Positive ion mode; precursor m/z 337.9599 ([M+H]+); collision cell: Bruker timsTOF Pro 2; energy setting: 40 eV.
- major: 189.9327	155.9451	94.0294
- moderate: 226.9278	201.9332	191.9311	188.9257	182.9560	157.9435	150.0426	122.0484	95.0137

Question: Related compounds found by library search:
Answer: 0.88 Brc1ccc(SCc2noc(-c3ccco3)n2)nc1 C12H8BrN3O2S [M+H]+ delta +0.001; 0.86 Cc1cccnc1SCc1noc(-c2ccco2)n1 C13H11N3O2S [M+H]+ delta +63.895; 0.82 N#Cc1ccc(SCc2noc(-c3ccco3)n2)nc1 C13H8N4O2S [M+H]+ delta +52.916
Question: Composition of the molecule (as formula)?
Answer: C12H8BrN3O2S
Question: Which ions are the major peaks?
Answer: 201.9332 C6H5BrNS+; 189.9327 C5H5BrNS+; 155.9451 C5H3BrN+; 150.0426 C7H6N2O2+; 122.0484 C6H6N2O+
Question: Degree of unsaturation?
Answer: 10
Question: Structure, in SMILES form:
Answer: Brc1cccnc1SCc1noc(-c2ccco2)n1
